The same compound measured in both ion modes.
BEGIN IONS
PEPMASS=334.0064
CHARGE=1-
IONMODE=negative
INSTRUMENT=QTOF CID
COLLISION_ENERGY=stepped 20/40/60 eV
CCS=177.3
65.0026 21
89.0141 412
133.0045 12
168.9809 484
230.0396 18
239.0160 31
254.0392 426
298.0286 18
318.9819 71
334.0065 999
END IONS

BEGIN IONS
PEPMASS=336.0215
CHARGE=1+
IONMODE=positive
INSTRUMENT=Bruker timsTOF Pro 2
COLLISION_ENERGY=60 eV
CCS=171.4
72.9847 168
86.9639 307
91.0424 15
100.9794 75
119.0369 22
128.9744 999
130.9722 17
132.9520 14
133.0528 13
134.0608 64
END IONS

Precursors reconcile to 335.0137 from 334.0064 as [M-H]-; 335.0142 from 336.0215 as [M+H]+.
So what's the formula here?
C14H10ClN3O3S
Major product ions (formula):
from the [M-H]- precursor, 318.9819 C13H6ClN3O3S-, 254.0392 C13H8N3OS-
What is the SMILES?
Clc1occc1C(=O)Nc1nc(-c2ccc(OC)cc2)ns1
So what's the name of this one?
2-chloro-N-[3-(4-methoxyphenyl)-1,2,4-thiadiazol-5-yl]furan-3-carboxamide
